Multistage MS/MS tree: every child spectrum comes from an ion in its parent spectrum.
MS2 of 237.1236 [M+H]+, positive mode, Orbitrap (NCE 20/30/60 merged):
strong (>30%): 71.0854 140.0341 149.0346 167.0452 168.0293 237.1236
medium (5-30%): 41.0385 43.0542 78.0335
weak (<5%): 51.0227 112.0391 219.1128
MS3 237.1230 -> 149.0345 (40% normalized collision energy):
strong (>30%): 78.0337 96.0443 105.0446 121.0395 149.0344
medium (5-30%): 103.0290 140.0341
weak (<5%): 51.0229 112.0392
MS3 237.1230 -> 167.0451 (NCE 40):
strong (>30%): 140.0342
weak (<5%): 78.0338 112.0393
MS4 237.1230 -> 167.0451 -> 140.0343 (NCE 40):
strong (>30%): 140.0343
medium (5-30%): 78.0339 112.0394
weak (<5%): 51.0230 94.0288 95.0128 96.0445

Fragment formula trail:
C12H17N2O3+ -(C5H12O)-> C7H5N2O2+
C12H17N2O3+ -(C5H10)-> C7H7N2O3+ -(CHN)-> C6H6NO3+
Question: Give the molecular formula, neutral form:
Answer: C12H16N2O3
Question: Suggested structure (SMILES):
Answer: C(NC(=O)c1ccc(C(=O)O)cn1)C(C)(C)C
